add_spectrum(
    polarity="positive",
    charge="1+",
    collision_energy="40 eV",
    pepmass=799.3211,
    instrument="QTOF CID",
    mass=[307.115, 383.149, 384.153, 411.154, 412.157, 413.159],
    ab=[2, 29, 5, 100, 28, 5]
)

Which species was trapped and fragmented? [2M+Na]+
Chemical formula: C21H20N6O2
Annotate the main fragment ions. 411.154 C21H20N6NaO2+
Assigned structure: CN(Cc1cnn(Cc2ccccc2)c1)C(=O)Cn1nnc2ccccc2c1=O
Which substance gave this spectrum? N-[(1-benzyl-1H-pyrazol-4-yl)methyl]-N-methyl-2-(4-oxo-3,4-dihydro-1,2,3-benzotriazin-3-yl)acetamide
